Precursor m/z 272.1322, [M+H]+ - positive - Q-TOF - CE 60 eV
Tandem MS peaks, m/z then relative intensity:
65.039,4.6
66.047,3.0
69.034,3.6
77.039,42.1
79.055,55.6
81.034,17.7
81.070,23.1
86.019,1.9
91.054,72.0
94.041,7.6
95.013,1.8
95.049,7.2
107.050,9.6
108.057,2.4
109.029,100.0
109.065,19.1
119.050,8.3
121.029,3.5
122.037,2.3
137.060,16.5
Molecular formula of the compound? C13H21NO3S
Give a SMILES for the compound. N(C(=O)c1occc1C(C)C)C(CO)CCSC
Record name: N-[1-hydroxy-4-(methylsulfanyl)butan-2-yl]-3-(propan-2-yl)furan-2-carboxamide
